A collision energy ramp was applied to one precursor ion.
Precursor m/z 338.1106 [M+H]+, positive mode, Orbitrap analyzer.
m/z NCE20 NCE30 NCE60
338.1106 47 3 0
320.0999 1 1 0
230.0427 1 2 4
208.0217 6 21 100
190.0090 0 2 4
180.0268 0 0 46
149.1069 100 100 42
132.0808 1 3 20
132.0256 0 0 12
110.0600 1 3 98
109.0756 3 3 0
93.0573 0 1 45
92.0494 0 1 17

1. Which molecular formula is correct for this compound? C16H14F3N3O2
2. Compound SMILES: O=C(c1cc(C(F)(F)F)c[nH]c1=O)N(Cc1ccccn1)C1CC1
